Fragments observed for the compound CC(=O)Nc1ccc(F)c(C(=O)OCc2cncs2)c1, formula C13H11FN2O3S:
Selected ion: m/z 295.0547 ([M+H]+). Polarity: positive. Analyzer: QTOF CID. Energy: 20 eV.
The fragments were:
98.0062, 100 | 180.0463, 6 | 253.0449, 2 | 295.0556, 15
